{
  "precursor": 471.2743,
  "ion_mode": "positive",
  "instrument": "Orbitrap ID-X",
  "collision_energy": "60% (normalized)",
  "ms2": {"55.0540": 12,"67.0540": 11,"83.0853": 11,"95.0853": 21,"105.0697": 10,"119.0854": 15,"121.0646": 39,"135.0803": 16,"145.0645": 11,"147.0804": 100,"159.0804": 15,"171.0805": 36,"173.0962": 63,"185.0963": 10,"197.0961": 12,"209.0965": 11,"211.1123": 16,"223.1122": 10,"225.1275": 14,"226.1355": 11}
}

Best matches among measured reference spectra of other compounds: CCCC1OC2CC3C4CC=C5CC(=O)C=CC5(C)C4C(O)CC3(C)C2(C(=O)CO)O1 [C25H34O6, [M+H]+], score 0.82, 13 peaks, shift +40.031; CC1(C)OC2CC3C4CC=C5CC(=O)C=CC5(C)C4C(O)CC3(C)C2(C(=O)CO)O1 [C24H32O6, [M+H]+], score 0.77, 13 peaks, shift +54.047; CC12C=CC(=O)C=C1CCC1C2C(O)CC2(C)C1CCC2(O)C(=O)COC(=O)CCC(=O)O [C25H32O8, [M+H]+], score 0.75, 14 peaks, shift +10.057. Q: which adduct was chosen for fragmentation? [M+H]+. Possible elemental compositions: C24H34F4N4O (+0.3 ppm), C28H38O6 (+0.4 ppm), C21H44ClFN4S2 (-2.1 ppm), C23H39ClF4N2O (-3.6 ppm); 60 CHNOPSFCl formulas within 5 ppm. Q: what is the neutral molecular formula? C28H38O6. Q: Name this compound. Desisobutyrylciclesonide. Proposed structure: CC12C=CC(=O)C=C1CCC1C2C(O)CC2(C)C1CC1OC(C3CCCCC3)OC12C(=O)CO.
